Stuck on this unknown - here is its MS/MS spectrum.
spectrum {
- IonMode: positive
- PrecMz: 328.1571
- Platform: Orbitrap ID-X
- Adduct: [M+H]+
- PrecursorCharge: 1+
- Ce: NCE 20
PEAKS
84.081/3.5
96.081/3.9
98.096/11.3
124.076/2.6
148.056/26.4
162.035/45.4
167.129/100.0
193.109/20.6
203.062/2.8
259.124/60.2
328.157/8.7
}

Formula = C17H18FN5O
Groups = amide; benzene ring; indole; piperidine; aryl fluoride
Smiles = O=C(c1cc2cc(F)ccc2[nH]1)N1CCCC(Cn2ccnn2)C1
